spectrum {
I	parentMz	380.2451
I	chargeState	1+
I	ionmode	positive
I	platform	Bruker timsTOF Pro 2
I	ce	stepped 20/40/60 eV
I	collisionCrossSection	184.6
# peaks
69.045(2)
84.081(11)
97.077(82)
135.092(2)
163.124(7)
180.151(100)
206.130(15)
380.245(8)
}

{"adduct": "[M+H]+", "neutral_mass": "379.2372", "fragments": "206.130 C11H16N3O+; 180.151 C10H18N3+; 97.077 C5H9N2+", "diagnostic_ions": "84.081 = tetrahydropyridinium (piperidine type)", "formula": "C22H29N5O", "groups": "urea; benzene ring; indole; piperidine; imidazole", "smiles": "CCn1ccnc1C1CCCCN1C(=O)NCCc1c[nH]c2cc(C)ccc12", "name": "2-(1-ethyl-1H-imidazol-2-yl)-N-[2-(6-methyl-1H-indol-3-yl)ethyl]piperidine-1-carboxamide"}
